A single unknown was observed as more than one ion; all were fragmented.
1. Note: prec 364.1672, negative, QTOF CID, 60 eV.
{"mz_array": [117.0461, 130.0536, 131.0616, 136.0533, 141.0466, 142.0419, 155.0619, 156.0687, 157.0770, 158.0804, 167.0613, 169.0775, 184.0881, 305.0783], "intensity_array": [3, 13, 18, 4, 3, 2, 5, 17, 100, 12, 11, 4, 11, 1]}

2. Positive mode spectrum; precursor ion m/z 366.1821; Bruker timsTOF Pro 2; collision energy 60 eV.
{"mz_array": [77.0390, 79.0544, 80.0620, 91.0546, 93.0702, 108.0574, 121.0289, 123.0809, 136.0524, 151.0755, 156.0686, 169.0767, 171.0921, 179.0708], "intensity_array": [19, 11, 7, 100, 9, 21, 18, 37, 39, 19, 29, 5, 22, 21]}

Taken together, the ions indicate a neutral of 365.1745 from 364.1672 as [M-H]-; 365.1748 from 366.1821 as [M+H]+.
Question: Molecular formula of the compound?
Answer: C21H23N3O3
Question: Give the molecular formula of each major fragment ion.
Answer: from the [M-H]- precursor, 184.0881 C11H10N3-; 167.0613 C11H7N2-; 157.0770 C10H9N2-; 131.0616 C8H7N2-; 130.0536 C8H6N2-
Question: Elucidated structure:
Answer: COc1cc(C(=O)N2CCCC2c2nc3ccccc3[nH]2)cc(OC)c1C
